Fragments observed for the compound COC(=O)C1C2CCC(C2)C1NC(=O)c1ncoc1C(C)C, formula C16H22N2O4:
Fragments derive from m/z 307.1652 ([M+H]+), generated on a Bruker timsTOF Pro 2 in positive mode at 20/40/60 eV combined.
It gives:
275.1398 ... 1.00 <C15H19N2O3+>
121.0657 ... 0.58 <C8H9O+>
93.0347 ... 0.28 <C6H5O+>
138.0560 ... 0.22 <C7H8NO2+>
93.0712 ... 0.05 <C7H9+>
91.0554 ... 0.03 <C7H7+>
139.0763 ... 0.03 <C8H11O2+>
247.1450 ... 0.03 <C14H19N2O2+>
Ion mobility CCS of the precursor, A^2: 168.6
